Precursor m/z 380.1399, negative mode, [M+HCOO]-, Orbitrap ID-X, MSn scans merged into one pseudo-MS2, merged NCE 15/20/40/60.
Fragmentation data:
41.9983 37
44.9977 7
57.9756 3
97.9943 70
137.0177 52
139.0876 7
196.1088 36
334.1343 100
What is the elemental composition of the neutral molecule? C15H21N5O2S
Give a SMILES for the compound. CNC(=O)CN1CCC(NC(=O)c2sc3nccn3c2C)CC1
